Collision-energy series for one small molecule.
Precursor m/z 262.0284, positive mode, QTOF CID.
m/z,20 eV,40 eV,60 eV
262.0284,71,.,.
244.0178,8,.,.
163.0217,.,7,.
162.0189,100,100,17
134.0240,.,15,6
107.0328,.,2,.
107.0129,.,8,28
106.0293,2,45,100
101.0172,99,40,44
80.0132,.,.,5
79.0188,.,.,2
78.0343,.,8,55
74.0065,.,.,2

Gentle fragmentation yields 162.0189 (C8H4NO3+) as the main ion, while stronger fragmentation makes 106.0293 (C6H4NO+) the main ion.
Q: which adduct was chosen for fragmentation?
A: [M+H]+
Q: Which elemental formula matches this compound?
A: C11H7N3O3S
Q: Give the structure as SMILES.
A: O=C(Nc1nccs1)c1cccc2[nH]c(=O)oc12
